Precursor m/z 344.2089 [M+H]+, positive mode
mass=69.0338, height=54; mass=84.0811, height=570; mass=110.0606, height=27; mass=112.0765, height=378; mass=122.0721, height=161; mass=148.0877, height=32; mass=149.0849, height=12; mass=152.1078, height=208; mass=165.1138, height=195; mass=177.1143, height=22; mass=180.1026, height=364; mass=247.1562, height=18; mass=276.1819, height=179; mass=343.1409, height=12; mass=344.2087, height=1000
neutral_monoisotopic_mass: 343.2008
Formulas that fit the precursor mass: C18H25N5O2 (+2.3 ppm), C14H31ClFN3O3 (-6.3 ppm), C16H24F3N5 (+9.4 ppm); 28 CHNOPSFCl formulas within 10 ppm
Best-fit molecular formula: C18H25N5O2
Composition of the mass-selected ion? C18H26N5O2+
Main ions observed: 276.1819 C14H22N5O+, 180.1026 C10H14NO2+, 165.1138 C8H13N4+, 152.1078 C9H14NO+, 122.0721 C6H8N3+, 112.0765 C6H10NO+, 84.0811 C5H10N+, 69.0338 C4H5O+
Lost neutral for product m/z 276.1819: C4H4O
Which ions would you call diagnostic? 84.0811 = tetrahydropyridinium (piperidine type)
Structure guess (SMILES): O=C(C1CCCN(C(=O)C2CC2)C1)N1CCN(c2ncccn2)CC1
Which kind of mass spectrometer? Bruker timsTOF Pro 2
CE: 20/40/60 eV combined
CCS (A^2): 183.9
